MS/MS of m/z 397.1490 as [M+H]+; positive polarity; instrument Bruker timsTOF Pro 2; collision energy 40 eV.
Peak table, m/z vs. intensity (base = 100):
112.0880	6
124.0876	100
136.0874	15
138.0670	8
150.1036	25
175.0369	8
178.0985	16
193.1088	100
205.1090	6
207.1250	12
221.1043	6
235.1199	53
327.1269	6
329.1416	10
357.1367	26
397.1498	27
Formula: C18H19F3N4O3
Smiles: Cc1cc(N2CCC(NC(=O)COc3ccc(C(F)(F)F)cc3)C2=O)n(C)n1
